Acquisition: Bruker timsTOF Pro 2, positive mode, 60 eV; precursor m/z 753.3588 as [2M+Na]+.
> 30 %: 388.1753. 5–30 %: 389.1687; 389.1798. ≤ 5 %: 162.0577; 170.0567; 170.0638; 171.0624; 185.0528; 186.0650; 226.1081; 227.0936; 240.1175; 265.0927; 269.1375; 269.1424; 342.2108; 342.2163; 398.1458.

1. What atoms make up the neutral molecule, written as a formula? C20H23N5O2
2. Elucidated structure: Cn1cc(-c2cc(CN3CCCC(C(=O)Nc4ccccc4)C3)on2)cn1
